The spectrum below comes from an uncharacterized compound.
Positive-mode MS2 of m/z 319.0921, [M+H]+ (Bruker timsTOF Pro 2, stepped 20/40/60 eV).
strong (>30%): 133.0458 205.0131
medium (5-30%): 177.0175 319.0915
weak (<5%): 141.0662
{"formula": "C16H15FN2O2S", "smiles": "NC(=O)C1CCN(C(=O)c2sccc2-c2ccc(F)cc2)C1"}
